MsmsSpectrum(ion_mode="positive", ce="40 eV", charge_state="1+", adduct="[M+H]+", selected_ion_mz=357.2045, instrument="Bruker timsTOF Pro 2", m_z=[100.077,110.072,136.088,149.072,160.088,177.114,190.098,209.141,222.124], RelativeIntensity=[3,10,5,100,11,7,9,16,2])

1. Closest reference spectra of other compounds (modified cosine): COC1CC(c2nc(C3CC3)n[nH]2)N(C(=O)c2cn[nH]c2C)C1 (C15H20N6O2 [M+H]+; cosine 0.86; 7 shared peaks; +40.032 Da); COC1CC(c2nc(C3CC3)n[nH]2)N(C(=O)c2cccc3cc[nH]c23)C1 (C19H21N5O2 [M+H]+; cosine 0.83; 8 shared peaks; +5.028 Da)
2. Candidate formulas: C15H33FN2O2S2 (+1.3 ppm), C18H24N6O2 (+3.2 ppm), C10H29ClN10S (-3.8 ppm), C17H28N2O6 (+7.0 ppm); 48 CHNOPSFCl formulas within 10 ppm
3. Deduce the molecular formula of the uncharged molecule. C18H24N6O2
4. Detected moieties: amide, methoxy, pyrrolidine, pyrazole
5. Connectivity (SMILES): COC1CC(c2nc(C3CC3)n[nH]2)N(C(=O)c2[nH]nc3c2CCCC3)C1
